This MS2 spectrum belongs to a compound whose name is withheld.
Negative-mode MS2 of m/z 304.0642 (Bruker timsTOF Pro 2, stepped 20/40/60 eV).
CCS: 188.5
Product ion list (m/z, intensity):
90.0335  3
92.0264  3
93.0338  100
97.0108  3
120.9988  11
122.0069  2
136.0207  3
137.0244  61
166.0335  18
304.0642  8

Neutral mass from [M-H]-: 304.0642 + 1.0073 = 305.0715 Da.
Elemental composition C15H15NO4S (-2.3 ppm, RDBE 9), picked from 52 formulas within 10 ppm.
Fragment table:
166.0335 C8H8NOS-, loss of C7H6O3
137.0244 C7H5O3-, loss of C8H9NOS
120.9988 C6H3NS-, loss of C9H11O4
97.0108 C5H5S-, loss of C10H9NO4
93.0338 C6H5O-, loss of C9H9NO3S
Fragment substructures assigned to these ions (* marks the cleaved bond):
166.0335 *CCNC(=O)c1ccc(C)s1
137.0244 *Oc1ccc(C(=O)O)cc1
97.0108 *c1ccc(C)s1
93.0338 *Oc1ccc(*)cc1
Identified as Cc1ccc(C(=O)NCCOc2ccc(C(=O)O)cc2)s1 (molecular formula C15H15NO4S).
